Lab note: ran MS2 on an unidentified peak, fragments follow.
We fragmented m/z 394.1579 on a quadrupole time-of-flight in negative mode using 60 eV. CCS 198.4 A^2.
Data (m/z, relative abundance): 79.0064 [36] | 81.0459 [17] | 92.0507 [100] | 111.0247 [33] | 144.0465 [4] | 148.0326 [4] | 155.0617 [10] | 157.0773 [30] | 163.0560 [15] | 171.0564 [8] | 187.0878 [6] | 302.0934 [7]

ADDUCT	[M-H]-
FORMULA	C22H22FN3O3
GROUPS	amide; methoxy; benzene ring; pyrazole; aryl fluoride
SMILES	c1cc2c(cc1F)OCCCC2NC(=O)c1cnn(-c2ccccc2)c1COC
NAME	N-(8-fluoro-2,3,4,5-tetrahydro-1-benzoxepin-5-yl)-5-(methoxymethyl)-1-phenyl-1H-pyrazole-4-carboxamide
